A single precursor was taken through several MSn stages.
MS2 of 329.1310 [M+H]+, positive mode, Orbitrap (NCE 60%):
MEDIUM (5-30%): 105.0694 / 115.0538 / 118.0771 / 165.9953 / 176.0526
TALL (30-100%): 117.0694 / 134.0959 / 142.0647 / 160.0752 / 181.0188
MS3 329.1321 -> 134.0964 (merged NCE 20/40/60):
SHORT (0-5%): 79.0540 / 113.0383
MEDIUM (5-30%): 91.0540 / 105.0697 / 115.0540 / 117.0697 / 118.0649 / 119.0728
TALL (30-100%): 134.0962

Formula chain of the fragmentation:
C18H21N2O2S+ -(C9H9NO2S)-> C9H12N+
Q: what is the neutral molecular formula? C18H20N2O2S. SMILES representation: COc1ccc(OC)c(NC(=S)N2CCc3ccccc3C2)c1.
